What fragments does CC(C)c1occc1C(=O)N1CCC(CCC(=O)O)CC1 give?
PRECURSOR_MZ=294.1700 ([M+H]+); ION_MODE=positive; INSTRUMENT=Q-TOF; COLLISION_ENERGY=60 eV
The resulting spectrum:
tall: [77.0390 79.0548 81.0701 91.0542 94.0415 95.0132 109.0652 122.0369 137.0601]
medium: [81.0339 93.0698 95.0496 95.0857 96.0811 109.0289 119.0497 121.0295 123.0444]
short: [67.0542 82.0652]
